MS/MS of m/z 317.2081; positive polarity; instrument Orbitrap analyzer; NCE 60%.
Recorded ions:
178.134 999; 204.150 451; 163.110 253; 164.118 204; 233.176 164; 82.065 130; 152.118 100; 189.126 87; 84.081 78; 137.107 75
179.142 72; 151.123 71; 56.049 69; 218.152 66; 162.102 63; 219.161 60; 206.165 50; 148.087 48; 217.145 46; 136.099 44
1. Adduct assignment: [M+H]+
2. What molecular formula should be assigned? C16H24N6O
3. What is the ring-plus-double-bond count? 8
4. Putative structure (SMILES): n1c(C)noc1CN1CCN(c2cc(C(C)(C)C)ncn2)CC1
